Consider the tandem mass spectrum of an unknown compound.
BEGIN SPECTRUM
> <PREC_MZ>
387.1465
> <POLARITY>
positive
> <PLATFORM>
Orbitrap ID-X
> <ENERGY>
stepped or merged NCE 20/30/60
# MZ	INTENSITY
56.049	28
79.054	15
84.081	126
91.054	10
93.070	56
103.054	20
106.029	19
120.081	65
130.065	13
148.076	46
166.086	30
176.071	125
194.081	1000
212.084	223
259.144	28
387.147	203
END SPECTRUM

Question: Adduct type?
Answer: [M+H]+
Question: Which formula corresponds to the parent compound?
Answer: C21H23ClN2O3
Question: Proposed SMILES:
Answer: O=C(c1cc2c([nH]c1=O)CCCC2)N1CCCC(Oc2ccccc2Cl)C1
Question: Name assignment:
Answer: 3-[3-(2-chlorophenoxy)piperidine-1-carbonyl]-1,2,5,6,7,8-hexahydroquinolin-2-one
